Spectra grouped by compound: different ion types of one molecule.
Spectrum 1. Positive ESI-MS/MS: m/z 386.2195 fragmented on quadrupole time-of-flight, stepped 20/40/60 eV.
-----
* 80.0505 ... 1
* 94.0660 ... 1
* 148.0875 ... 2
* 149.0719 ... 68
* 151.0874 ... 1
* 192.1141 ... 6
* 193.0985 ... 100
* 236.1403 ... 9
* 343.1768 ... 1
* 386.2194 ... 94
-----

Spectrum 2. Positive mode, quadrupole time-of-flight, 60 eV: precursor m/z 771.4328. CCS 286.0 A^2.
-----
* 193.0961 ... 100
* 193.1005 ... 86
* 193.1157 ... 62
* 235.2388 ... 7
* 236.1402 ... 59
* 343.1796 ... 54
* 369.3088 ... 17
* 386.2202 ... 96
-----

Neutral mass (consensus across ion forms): 385.2122 from 386.2195 as [M+H]+, 385.2128 from 771.4328 as [2M+H]+
- Which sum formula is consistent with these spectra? C20H27N5O3
- Which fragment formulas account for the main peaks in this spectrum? from the [2M+H]+ precursor, 386.2202 C20H28N5O3+; 236.1402 C12H18N3O2+; 193.0961 C10H13N2O2+
- Structure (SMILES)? COc1ccc(N2CCN(C(=O)c3nn(C)c4c3CC(C)OC4C)CC2)nc1
